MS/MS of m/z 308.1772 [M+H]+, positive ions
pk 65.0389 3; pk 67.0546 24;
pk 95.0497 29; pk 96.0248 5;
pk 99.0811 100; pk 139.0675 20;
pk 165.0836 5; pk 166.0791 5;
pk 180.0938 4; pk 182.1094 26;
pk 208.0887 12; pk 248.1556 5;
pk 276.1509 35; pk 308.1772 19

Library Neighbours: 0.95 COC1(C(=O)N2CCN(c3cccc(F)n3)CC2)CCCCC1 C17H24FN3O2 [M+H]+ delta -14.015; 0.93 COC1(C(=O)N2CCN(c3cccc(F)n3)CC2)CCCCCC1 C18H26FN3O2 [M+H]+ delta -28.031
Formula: C16H22FN3O2
Rdbe: 7
Groups: amide, methoxy, pyridine, piperazine, aryl fluoride
Name: 1-(5-fluoropyridin-2-yl)-4-(1-methoxycyclopentanecarbonyl)piperazine
Smiles: COC1(C(=O)N2CCN(c3ccc(F)cn3)CC2)CCCC1
Instrument: Bruker timsTOF Pro 2
Collision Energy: stepped 20/40/60 eV
Ccs: 167.5
